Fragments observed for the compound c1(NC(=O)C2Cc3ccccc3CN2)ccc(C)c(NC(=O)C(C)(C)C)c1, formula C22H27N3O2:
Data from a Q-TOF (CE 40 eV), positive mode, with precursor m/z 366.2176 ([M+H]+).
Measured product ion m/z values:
115.0547/0.026[C9H7+] 117.0578/0.029[C8H7N+] 130.0656/0.220[C9H8N+] 132.0813/1.000[C9H10N+] 207.1497/0.033[C12H19N2O+]
